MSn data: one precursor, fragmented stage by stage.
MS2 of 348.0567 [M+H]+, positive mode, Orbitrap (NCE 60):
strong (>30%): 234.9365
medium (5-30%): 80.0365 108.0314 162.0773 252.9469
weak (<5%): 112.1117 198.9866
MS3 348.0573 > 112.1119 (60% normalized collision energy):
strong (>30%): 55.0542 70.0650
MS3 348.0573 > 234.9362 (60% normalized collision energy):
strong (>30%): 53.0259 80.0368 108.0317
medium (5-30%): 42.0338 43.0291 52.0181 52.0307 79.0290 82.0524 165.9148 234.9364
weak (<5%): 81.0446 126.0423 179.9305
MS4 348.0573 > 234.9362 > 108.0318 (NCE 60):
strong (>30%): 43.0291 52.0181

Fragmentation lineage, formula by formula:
C12H19IN3O+ -(C5H5IN2O)-> C7H14N+
C12H19IN3O+ -(C7H15N)-> C5H4IN2O+ -(I)-> C5H4N2O+
formula	C12H18IN3O
smiles	CC1CC(C)CN(C(=O)c2nn(C)cc2I)C1
name	1-[(4-iodo-1-methyl-1H-pyrazol-3-yl)carbonyl]-3,5-dimethylpiperidine
